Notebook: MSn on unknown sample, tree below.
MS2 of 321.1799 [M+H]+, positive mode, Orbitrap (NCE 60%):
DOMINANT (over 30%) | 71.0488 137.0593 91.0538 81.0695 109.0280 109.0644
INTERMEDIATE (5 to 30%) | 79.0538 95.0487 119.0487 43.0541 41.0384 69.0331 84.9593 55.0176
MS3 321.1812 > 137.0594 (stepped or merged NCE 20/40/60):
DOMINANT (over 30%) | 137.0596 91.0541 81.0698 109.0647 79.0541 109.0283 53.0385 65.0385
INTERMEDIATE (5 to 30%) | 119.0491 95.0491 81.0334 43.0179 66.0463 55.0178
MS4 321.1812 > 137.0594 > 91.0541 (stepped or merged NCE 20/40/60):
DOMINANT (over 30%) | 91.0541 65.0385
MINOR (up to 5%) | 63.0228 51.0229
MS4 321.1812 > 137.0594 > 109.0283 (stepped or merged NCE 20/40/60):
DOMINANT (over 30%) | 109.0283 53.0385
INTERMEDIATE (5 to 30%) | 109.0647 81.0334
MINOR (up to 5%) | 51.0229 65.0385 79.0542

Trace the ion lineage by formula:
C17H25N2O4+ -(C9H16N2O2)-> C8H9O2+ -(CH2O2)-> C7H7+
C17H25N2O4+ -(C9H16N2O2)-> C8H9O2+ -(C2H4)-> C6H5O2+
Q: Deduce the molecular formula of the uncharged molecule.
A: C17H24N2O4
Q: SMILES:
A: CC(C)c1ccoc1C(=O)N1CCN(C(=O)C2CCCO2)CC1
